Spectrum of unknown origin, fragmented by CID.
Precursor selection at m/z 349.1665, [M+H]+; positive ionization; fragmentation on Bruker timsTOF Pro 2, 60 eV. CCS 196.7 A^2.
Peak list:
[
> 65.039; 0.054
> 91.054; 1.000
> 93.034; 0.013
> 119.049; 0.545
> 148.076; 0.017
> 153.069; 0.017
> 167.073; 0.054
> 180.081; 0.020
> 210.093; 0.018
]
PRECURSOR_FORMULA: C20H21N4O2+. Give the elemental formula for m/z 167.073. C12H9N+. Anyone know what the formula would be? C20H20N4O2. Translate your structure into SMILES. c1cc(C(=O)Nc2ccc(-n3ncc(C(N)=O)c3CC)cc2)ccc1C.
